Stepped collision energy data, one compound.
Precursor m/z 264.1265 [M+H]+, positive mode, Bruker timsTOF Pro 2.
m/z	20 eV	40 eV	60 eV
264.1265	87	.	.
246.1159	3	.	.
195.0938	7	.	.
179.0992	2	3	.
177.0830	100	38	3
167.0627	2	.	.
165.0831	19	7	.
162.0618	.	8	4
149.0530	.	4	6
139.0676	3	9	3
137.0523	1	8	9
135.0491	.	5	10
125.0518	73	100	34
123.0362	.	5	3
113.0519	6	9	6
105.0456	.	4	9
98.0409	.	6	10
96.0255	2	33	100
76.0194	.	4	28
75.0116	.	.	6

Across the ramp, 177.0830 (C10H10FN2+) is the base peak at the low end and 96.0255 (C5H3FN+) at the high end.
Q: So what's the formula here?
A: C12H14FN5O
Q: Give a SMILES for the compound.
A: OC1(Cn2ccnn2)CCN(c2ncccc2F)C1
Q: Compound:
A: 1-(3-fluoropyridin-2-yl)-3-[(1H-1,2,3-triazol-1-yl)methyl]pyrrolidin-3-ol
